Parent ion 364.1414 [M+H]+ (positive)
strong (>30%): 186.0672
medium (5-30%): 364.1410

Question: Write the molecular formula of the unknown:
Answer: C19H17N5O3
Question: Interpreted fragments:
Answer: 186.0672 C10H8N3O+
Question: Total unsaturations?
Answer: 14
Question: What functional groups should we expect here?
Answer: amide, lactam, benzene ring
Question: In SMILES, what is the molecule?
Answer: Cc1nn(-c2ccccc2)nc1C(=O)Nc1ccc2c(c1)NC(=O)C(C)O2
Question: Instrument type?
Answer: Bruker timsTOF Pro 2
Question: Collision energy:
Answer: 20 eV
